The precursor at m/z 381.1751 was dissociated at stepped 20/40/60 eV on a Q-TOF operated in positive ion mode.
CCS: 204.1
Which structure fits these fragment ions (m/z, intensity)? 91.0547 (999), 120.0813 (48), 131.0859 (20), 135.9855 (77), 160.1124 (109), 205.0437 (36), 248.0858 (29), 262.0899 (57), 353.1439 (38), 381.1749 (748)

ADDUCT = [M+H]+
FORMULA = C21H24N4OS
SMILES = N#Cc1csc(C(=O)N2CCN(C3CCN(Cc4ccccc4)C3)CC2)c1
